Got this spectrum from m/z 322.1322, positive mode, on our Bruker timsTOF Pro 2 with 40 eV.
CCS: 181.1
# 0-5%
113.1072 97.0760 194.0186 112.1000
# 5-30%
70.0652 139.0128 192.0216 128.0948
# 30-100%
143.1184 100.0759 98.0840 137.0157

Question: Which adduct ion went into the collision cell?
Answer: [M+H]+
Question: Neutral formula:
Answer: C16H20ClN3O2
Question: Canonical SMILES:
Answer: OCCN1CCN(Cc2ncc(-c3cccc(Cl)c3)o2)CC1
Question: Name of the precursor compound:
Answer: 2-(4-{[5-(3-chlorophenyl)-1,3-oxazol-2-yl]methyl}piperazin-1-yl)ethan-1-ol
